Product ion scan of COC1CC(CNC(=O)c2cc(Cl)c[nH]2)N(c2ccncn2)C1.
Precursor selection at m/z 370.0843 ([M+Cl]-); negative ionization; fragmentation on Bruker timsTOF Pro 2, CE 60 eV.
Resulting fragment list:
peaks <- data.frame(m_z = c(94.0402, 99.9944, 120.0586, 124.9887),
  rel_int = c(41, 100, 40, 36))
Ion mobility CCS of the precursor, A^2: 184.8
